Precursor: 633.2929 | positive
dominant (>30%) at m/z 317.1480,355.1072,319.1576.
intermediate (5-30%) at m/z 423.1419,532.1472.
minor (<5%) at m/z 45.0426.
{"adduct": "[2M+H]+", "neutral_mass": "316.1423", "formula": "C17H20N2O4", "fragments": "317.1480 C17H21N2O4+", "name": "N-cyclopropyl-2-(2,5-dimethylphenoxy)-N-(2,5-dioxopyrrolidin-3-yl)acetamide", "smiles": "C1(N(C(=O)COc2cc(C)ccc2C)C2CC(=O)NC2=O)CC1", "instrument": "Bruker timsTOF Pro 2", "collision_energy": "40 eV", "ccs": "227.1"}
